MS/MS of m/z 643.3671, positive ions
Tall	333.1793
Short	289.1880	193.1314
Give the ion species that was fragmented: [2M+Na]+. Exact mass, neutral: 310.1893. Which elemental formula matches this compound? C16H26N2O4. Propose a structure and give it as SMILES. OC(=O)CC1(CC(=O)N2CCN(C(=O)C(C)(C)C)CC2)CC1. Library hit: 2-(1-{2-[4-(2,2-dimethylpropanoyl)piperazin-1-yl]-2-oxoethyl}cyclopropyl)acetic acid. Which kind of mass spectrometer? Bruker timsTOF Pro 2. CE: 40 eV. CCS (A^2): 240.0.
